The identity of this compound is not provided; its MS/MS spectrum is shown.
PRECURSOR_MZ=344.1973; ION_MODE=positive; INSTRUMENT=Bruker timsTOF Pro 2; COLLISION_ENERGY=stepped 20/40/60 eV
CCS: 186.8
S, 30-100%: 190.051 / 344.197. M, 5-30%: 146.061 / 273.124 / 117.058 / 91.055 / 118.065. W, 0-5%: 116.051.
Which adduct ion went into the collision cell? [M+H]+. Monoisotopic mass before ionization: 343.1896. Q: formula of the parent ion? C19H26N3O3+. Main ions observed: 273.124 C15H17N2O3+, 190.051 C10H8NO3+, 146.061 C9H8NO+, 118.065 C8H8N+, 117.058 C8H7N+, 91.055 C7H7+. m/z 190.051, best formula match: C10H8NO3+. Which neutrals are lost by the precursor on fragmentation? C4H9N (pyrrolidine) to 273.124. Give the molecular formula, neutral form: C19H25N3O3. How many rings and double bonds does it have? 9. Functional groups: amide, tertiary amine, carbamate, benzene ring, piperidine, pyrrolidine. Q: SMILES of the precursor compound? O=C(c1ccc(N2CCOC2=O)cc1)N1CCCC(N2CCCC2)C1.
